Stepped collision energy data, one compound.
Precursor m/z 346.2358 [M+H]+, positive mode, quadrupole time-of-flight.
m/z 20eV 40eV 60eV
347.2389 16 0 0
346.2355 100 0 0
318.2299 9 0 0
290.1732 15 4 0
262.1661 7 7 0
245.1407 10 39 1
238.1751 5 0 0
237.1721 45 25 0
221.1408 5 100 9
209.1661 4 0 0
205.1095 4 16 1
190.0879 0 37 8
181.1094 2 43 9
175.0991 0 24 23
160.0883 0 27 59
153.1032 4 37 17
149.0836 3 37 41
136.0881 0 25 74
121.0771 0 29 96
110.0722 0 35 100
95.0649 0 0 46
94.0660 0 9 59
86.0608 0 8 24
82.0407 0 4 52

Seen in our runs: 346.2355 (C17H28N7O+) tops the low-energy scan, 110.0722 (C5H8N3+) tops the high-energy scan.
Question: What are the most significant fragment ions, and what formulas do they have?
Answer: 290.1732 C13H20N7O+, 237.1721 C12H21N4O+, 221.1408 C11H17N4O+, 205.1095 C10H13N4O+, 190.0879 C9H10N4O+, 181.1094 C8H13N4O+, 175.0991 C9H11N4+, 160.0883 C9H10N3+
Question: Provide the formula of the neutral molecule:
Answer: C17H27N7O
Question: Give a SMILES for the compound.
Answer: COC1CC(c2nc(C3CC3)n[nH]2)N(Cc2cn(C(C)(C)C)nn2)C1
